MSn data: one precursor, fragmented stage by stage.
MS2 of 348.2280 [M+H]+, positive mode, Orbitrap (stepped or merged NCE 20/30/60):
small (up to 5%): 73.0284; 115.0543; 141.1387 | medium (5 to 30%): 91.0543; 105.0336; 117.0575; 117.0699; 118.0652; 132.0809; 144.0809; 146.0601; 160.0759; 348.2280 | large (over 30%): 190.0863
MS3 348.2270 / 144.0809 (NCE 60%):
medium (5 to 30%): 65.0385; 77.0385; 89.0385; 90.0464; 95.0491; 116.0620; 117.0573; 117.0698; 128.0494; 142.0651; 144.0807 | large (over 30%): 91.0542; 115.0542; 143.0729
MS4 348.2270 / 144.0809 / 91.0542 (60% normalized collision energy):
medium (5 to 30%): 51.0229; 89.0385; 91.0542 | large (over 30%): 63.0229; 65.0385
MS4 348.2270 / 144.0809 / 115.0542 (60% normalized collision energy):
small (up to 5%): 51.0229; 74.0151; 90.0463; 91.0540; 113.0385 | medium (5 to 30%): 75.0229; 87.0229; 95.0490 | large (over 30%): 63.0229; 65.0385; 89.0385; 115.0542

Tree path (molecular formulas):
C19H30N3O3+, minus C9H20N2O3 gives C10H10N+, minus C3H3N gives C7H7+
C19H30N3O3+, minus C9H20N2O3 gives C10H10N+, minus CH3N gives C9H7+
Elemental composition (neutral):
C19H29N3O3
Top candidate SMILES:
OC(C)(C)CN1CCN(C(=O)c2ccccc2N2CCOCC2)CC1
